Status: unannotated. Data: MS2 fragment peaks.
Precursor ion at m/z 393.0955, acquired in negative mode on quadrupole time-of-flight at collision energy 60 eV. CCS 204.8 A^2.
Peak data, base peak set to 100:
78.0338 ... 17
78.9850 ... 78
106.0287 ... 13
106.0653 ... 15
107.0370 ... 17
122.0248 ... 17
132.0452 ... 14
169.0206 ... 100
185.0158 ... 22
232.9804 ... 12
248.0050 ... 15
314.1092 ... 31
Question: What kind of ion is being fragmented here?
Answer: [M-H]-
Question: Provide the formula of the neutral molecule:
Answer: C18H22N2O4S2
Question: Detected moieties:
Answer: sulfone; aniline nitrogen; benzene ring; pyrrolidine
Question: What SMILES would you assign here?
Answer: c1ccccc1N1CCC(Nc2ccc(S(C)(=O)=O)cc2S(C)(=O)=O)C1
